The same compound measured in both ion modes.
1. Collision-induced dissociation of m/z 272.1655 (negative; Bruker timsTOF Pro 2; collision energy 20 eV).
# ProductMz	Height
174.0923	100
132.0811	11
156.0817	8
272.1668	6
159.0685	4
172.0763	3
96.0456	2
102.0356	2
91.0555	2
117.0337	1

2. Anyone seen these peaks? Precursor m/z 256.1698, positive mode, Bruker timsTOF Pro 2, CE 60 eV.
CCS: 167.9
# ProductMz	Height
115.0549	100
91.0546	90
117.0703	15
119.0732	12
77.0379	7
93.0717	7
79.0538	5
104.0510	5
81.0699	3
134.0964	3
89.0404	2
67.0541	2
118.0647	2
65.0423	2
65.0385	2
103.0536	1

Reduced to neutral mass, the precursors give 273.1728 from 272.1655 as [M-H]-, 273.1731 from 256.1698 as [M+H-H2O]+.
Molecular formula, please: C17H23NO2. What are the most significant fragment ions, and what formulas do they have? from the [M-H]- precursor, 174.0923 C11H12NO-; 172.0763 C11H10NO-; 159.0685 C10H9NO-; 156.0817 C11H10N-; 132.0811 C9H10N-. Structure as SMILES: O=C(CC1(O)CCCCC1)NC1(c2ccccc2)CC1. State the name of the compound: 2-(1-hydroxycyclohexyl)-N-(1-phenylcyclopropyl)acetamide.
